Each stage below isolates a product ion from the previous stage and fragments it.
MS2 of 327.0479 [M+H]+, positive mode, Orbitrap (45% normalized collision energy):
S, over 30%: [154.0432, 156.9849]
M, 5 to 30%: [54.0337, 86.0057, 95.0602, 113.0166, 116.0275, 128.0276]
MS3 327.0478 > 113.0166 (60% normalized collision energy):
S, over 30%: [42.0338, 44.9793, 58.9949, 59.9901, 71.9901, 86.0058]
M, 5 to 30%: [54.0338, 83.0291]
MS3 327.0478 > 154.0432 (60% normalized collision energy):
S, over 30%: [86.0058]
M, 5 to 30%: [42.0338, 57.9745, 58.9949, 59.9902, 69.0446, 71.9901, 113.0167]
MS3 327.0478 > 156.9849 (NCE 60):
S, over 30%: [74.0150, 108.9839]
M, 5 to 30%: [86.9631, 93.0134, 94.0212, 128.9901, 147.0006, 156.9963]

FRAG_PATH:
C13H13ClFN4OS+ -(C9H8ClFN2O)-> C4H5N2S+
C13H13ClFN4OS+ -(C7H5ClFNO)-> C6H8N3S+
C13H13ClFN4OS+ -(C6H10N4S)-> C7H3ClFO+
formula: C13H12ClFN4OS
smiles: Cc1nnc(N2CC(NC(=O)c3cc(F)cc(Cl)c3)C2)s1
name: 3-Chloro-5-fluoro-N-[1-(5-methyl-1,3,4-thiadiazol-2-yl)azetidin-3-yl]benzamide
